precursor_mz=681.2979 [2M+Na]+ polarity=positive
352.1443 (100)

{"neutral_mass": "329.1540", "formula": "C18H20FN3O2", "instrument": "Bruker timsTOF Pro 2", "collision_energy": "40 eV", "ccs": "273.7"}
